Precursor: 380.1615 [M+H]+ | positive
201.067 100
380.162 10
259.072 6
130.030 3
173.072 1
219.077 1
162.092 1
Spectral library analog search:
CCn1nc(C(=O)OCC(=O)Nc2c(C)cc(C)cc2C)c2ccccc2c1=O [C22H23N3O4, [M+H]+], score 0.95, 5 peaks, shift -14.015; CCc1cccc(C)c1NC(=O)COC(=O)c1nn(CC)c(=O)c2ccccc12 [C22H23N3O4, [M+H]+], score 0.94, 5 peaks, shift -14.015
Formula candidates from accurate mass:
C20H26ClNO4 (-2.1 ppm), C21H21N3O4 (+2.7 ppm), C14H23F6N3S (+6.7 ppm); 90 CHNOPSFCl formulas within 10 ppm
Candidate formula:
C21H21N3O4
RDBE:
13
Can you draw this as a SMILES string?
CCn1nc(C(=O)OCC(=O)Nc2c(C)cccc2C)c2ccccc2c1=O
Name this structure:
[(2,6-dimethylphenyl)carbamoyl]methyl 3-ethyl-4-oxo-3,4-dihydrophthalazine-1-carboxylate
Which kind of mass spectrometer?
Bruker timsTOF Pro 2
Which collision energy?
20 eV
Collision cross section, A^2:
189.4
